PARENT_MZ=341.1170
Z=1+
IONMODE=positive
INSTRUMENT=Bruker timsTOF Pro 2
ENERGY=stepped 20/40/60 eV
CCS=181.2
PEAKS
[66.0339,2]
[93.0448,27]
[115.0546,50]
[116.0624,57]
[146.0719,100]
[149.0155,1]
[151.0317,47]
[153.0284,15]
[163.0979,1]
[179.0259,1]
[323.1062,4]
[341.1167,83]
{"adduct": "[M+H]+", "neutral_mass": "340.1091", "precursor_ion": "C18H18ClN4O+", "fragments": "323.1062 C18H16ClN4+; 151.0317 C9H8Cl+; 146.0719 C8H8N3+; 116.0624 C9H8+; 115.0546 C9H7+", "neutral_losses": "H2O (water) to 323.1062", "formula": "C18H17ClN4O", "rdbe": "12", "groups": "amide, benzene ring, pyridine, aryl chloride", "name": "1-(4-chlorophenyl)-N-(2-{[1,2,4]triazolo[4,3-a]pyridin-3-yl}ethyl)cyclopropane-1-carboxamide", "smiles": "O=C(NCCc1nnc2ccccn12)C1(c2ccc(Cl)cc2)CC1"}
